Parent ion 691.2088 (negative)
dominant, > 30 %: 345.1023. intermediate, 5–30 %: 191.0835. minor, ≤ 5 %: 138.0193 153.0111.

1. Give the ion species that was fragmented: [2M-H]-
2. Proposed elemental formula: C18H19ClN2O3
3. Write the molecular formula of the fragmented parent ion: C36H37Cl2N4O6-
4. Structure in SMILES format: CC1(C)COC(c2cccc(Cl)c2)CN1C(=O)c1cc(O)ccn1
5. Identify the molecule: 2-[2-(3-chlorophenyl)-5,5-dimethylmorpholine-4-carbonyl]pyridin-4-ol
6. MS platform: Bruker timsTOF Pro 2
7. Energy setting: 40 eV
8. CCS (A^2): 256.6
